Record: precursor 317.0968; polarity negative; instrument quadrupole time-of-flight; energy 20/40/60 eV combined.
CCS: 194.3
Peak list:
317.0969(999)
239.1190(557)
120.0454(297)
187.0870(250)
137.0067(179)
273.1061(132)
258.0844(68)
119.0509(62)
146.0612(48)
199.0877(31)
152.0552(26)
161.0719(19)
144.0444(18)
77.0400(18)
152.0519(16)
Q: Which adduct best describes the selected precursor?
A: [M-H]-
Q: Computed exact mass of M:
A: 318.1038
Q: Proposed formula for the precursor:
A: C16H17N2O3S-
Q: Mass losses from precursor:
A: CO2 (carbon dioxide) to 273.1061
Q: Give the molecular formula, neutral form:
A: C16H18N2O3S
Q: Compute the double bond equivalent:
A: 9
Q: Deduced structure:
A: CC(C)c1nc(C(C)NC(=O)c2ccc(C(=O)O)cc2)cs1
